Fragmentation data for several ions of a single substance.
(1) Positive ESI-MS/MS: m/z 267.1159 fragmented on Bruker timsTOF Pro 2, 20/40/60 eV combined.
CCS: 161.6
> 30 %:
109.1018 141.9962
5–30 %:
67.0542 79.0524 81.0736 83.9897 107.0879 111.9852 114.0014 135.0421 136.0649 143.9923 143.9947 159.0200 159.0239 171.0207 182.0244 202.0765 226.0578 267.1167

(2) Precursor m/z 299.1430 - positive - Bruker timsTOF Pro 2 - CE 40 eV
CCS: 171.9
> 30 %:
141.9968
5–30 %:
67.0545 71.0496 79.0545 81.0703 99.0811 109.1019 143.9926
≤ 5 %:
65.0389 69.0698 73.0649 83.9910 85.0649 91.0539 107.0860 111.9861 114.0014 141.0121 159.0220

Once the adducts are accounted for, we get 298.1348 from 267.1159 as [M+H-CH3OH]+; 298.1357 from 299.1430 as [M+H]+.
Give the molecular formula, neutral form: C14H22N2O3S. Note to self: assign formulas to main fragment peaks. from the [M+H]+ precursor, 141.9968 C5H4NO2S+; 109.1019 C8H13+; 99.0811 C6H11O+; 81.0703 C6H9+; 67.0545 C5H7+. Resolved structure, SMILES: c1sc(CO)nc1C(=O)NC1CC(OC)C1(CC)CC. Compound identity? N-(2,2-diethyl-3-methoxycyclobutyl)-2-(hydroxymethyl)-1,3-thiazole-4-carboxamide.
